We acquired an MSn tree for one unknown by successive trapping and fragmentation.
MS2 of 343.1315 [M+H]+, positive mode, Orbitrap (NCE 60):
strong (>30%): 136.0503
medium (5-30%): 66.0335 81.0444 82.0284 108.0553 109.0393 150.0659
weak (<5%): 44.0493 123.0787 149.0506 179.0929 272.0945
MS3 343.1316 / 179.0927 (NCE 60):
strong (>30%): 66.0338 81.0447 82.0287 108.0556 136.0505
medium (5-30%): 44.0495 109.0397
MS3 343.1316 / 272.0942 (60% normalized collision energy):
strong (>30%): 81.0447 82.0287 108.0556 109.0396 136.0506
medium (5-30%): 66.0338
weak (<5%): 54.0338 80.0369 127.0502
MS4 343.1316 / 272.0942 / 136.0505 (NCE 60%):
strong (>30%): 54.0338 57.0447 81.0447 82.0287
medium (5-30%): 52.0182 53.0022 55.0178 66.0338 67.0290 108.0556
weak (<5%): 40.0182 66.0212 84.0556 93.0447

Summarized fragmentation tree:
C16H16FN6O2+, minus C8H5FN2O gives C8H11N4O+
C16H16FN6O2+, minus C3H5NO gives C13H11FN5O+
FORMULA	C16H15FN6O2
SMILES	CNC(=O)CN(C)c1ncncc1-c1nc(-c2ccccc2F)no1
